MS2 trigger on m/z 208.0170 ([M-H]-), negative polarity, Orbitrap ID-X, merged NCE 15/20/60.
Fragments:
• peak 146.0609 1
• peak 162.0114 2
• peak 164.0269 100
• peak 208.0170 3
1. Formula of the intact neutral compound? C10H8ClNO2
2. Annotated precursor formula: C10H7ClNO2-
3. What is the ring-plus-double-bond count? 7
4. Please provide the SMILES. O=C(O)Cc1c[nH]c2cc(Cl)ccc12
